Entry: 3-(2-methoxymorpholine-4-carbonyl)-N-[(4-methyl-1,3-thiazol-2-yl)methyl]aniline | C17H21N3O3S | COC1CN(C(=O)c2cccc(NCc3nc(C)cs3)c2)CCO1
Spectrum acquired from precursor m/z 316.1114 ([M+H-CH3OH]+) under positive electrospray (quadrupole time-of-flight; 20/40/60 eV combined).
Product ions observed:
- 70.995:67
- 72.003:142
- 92.050:118
- 100.022:126
- 112.022:715
- 120.045:205
- 170.084:59
- 187.045:59
- 203.064:175
- 231.059:999
- 233.057:65
- 316.112:167
Collision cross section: 169.7
